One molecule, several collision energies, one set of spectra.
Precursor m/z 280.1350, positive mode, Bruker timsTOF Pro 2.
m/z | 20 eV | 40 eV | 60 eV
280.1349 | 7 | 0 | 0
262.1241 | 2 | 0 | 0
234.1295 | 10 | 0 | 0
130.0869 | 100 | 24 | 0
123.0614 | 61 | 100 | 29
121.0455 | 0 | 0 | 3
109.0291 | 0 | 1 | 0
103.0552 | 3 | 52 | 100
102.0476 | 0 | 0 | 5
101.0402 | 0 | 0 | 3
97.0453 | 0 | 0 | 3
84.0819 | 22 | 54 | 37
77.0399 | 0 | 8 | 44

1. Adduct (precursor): [M+H]+
2. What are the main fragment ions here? 130.0869 C6H12NO2+; 123.0614 C8H8F+; 84.0819 C5H10N+
3. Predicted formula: C15H18FNO3
4. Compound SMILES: CC(C(=O)N1CCCCC1C(=O)O)c1ccccc1F
